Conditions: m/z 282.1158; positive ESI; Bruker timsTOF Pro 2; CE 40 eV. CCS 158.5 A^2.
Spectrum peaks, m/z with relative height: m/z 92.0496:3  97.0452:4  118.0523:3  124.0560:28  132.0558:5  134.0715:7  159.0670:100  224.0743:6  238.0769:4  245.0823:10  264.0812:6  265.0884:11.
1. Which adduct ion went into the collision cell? [M+H]+
2. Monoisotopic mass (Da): 281.1077
3. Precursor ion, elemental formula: C15H13FN5+
4. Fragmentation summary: 265.0884 C15H10FN4+, 264.0812 C15H9FN4+, 245.0823 C15H9N4+, 159.0670 C8H7N4+, 124.0560 C7H7FN+
5. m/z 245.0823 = C15H9N4+
6. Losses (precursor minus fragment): H3N (ammonia) to 265.0884
7. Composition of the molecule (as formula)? C15H12FN5
8. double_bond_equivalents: 12
9. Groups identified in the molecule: guanidine; benzene ring; imidazole; aryl fluoride
10. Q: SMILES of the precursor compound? n12c(nc3ccccc31)N=C(N)NC2c1ccccc1F
